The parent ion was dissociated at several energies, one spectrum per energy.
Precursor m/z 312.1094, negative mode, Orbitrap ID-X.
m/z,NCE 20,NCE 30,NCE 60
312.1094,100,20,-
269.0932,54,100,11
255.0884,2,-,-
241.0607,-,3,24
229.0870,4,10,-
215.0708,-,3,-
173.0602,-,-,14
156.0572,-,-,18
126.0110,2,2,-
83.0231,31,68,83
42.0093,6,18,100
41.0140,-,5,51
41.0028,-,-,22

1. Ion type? [M-H]-
2. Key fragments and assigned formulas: 173.0602 C11H9O2-, 83.0231 CHN5-, 41.0028 C2HO-
3. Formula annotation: C15H15N5O3
4. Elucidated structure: CCOC(=O)c1ccc(-c2ccc(CNc3nn[nH]n3)o2)cc1
